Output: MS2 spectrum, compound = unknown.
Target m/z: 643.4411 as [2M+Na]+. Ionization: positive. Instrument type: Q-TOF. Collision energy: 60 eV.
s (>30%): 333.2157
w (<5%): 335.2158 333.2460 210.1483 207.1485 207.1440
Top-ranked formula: C17H30N2O3
Title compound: N-(cyclopropylmethyl)-2-(1-hydroxycyclopentyl)-N-[(4-methylmorpholin-2-yl)methyl]acetamide
Proposed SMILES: CN1CCOC(CN(CC2CC2)C(=O)CC2(O)CCCC2)C1
